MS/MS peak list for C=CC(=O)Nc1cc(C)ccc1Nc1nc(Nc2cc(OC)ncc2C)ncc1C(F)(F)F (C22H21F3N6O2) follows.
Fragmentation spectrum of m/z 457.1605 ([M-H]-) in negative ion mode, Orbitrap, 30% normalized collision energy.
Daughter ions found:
363.1361; 100 | 417.1471; 9 <C22H18FN6O2->
